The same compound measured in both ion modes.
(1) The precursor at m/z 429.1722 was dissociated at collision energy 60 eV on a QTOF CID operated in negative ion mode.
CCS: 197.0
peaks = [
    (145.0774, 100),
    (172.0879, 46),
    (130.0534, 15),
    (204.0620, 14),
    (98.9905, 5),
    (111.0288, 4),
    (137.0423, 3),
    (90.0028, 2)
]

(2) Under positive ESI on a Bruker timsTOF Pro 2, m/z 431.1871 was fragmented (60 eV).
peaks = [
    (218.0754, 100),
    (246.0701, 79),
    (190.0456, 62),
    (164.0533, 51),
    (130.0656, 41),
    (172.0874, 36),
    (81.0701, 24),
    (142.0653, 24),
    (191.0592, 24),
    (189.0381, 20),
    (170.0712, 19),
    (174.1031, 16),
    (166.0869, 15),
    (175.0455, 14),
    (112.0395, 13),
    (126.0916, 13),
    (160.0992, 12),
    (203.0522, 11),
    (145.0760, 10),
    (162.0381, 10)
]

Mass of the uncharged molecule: 430.1795 from 429.1722 as [M-H]-, 430.1798 from 431.1871 as [M+H]+.
Candidate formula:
C20H26N6O3S
Annotate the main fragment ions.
from the [M-H]- precursor, 204.0620 C10H10N3S-; 172.0879 C10H10N3-; 145.0774 C9H9N2-; 130.0534 C8H6N2-; 98.9905 C4H3OS-
Deduced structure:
CCc1ccccc1-n1cnnc1SCC(=O)NC1CCC(C(=O)NC(N)=O)CC1
